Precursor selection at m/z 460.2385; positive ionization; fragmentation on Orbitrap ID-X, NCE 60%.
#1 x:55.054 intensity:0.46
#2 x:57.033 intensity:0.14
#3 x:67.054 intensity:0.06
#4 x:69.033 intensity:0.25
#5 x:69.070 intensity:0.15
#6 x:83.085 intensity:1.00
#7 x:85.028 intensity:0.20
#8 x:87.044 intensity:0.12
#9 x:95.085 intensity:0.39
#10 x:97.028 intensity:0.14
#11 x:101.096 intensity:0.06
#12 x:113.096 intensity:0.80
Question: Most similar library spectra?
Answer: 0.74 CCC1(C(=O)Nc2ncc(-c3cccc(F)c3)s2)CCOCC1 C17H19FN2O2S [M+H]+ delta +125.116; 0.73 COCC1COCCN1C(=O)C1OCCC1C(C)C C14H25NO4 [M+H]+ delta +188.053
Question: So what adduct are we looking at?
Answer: [M+NH4]+
Question: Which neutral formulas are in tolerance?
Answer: C20H31FN4O4S (-0.7 ppm), C18H34O12 (-0.8 ppm), C12H31Cl2F3N10 (-3.5 ppm); 76 CHNOPSFCl formulas within 5 ppm
Question: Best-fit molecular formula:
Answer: C18H34O12
Question: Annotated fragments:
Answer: 113.096 C7H13O+, 95.085 C7H11+, 83.085 C6H11+, 69.033 C4H5O+, 55.054 C4H7+
Question: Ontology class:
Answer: Fatty Acyls / Fatty acyl glycosides
Question: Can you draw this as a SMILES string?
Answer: CC(C)C(O)(CO)CCOC1OC(COC2OCC(O)(CO)C2O)C(O)C(O)C1O
